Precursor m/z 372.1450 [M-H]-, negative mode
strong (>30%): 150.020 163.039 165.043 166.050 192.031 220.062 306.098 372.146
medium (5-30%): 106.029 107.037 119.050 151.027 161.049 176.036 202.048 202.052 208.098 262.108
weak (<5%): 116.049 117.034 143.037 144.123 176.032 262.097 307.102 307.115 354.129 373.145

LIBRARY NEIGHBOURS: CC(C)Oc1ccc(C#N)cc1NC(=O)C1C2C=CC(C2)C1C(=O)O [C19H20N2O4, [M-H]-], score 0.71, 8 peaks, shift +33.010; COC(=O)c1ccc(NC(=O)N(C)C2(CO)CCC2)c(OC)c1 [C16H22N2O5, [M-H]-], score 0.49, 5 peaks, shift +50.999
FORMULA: C20H23NO6
SMILES: COC(=O)c1ccc(OC(C)C)c(NC(=O)C2C3C=CC(C3)C2C(=O)O)c1
NAME: 3-{[5-(methoxycarbonyl)-2-(propan-2-yloxy)phenyl]carbamoyl}bicyclo[2.2.1]hept-5-ene-2-carboxylic acid
INSTRUMENT: Bruker timsTOF Pro 2
COLLISION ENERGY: 20/40/60 eV combined
CCS: 191.7
